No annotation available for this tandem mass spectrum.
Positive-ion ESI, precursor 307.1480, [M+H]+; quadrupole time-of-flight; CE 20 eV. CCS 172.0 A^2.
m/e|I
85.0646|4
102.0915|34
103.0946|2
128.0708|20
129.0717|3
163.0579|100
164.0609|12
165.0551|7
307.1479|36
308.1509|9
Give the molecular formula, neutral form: C16H22N2O2S. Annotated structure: O=C(NCC1SCCc2ccccc21)N1CCCC1CO. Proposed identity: (2R)-N-[(3,4-dihydro-1H-2-benzothiopyran-1-yl)methyl]-2-(hydroxymethyl)pyrrolidine-1-carboxamide.
